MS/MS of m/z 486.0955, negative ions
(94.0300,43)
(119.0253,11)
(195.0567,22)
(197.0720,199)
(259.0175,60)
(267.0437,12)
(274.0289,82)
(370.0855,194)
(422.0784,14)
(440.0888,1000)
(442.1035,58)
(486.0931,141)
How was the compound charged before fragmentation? [M+HCOO]-
Which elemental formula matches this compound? C19H18F3N3O4S
Formula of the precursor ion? C20H19F3N3O6S-
What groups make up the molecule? alcohol, sulfonamide, benzene ring, pyridine, piperidine, trifluoromethyl
Q: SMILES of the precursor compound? n1oc2ncc(S(=O)(=O)N3CCC(C(O)C(F)(F)F)CC3)cc2c1-c1ccccc1
Instrument: Bruker timsTOF Pro 2
CE: 20/40/60 eV combined
Collision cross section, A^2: 197.1
